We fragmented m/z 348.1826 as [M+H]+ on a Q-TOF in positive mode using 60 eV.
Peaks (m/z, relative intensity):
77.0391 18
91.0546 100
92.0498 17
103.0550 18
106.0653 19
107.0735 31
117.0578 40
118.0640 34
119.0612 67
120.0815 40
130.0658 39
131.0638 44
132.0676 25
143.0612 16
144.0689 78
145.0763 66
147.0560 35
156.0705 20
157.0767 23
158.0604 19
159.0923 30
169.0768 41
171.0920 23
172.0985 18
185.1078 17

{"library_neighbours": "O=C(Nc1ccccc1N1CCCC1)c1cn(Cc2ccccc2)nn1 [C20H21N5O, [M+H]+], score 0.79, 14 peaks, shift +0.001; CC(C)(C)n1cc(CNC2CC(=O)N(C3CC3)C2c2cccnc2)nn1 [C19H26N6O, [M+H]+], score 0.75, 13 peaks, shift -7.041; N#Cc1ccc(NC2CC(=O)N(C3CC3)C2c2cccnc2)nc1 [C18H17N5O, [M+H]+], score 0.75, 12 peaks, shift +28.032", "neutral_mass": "347.1746", "candidate_formulas": "C12H23ClFN9 (+1.2 ppm), C20H21N5O (+2.1 ppm), C19H26ClN3O (-3.2 ppm), C11H27ClFN5O4 (+5.1 ppm); 40 CHNOPSFCl formulas within 10 ppm", "formula": "C20H21N5O", "fragments": "169.0768 C11H9N2+, 145.0763 C9H9N2+, 144.0689 C9H8N2+, 119.0612 C7H7N2+, 91.0546 C7H7+", "smiles": "Cc1cccc(-n2cc(C(=O)Nc3ccccc3N3CCCC3)nn2)c1"}
